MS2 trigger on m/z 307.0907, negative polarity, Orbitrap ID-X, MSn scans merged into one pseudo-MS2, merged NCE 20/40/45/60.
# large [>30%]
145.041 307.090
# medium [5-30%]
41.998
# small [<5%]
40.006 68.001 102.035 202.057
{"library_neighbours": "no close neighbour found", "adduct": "[M-H]-", "candidate_formulas": "C16H18FO3P (+0.7 ppm), C9H20Cl2F2N4O (-0.8 ppm), C18H16N2OS (-1.2 ppm), C12H15F3N2O4 (-1.3 ppm), C13H16F4N2S (+3.1 ppm); 26 CHNOPSFCl formulas within 5 ppm", "formula": "C18H16N2OS", "fragments": "202.057 C11H10N2S-; 41.998 CNO-", "groups": "amide; benzene ring; thiazole", "name": "INH1", "smiles": "Cc1ccc(-c2csc(NC(=O)c3ccccc3)n2)c(C)c1"}
